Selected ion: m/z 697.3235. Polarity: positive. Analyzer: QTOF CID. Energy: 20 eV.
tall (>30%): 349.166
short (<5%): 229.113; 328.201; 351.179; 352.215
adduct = [2M+H]+
formula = C20H20N4O2
fragments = 349.166 C20H21N4O2+
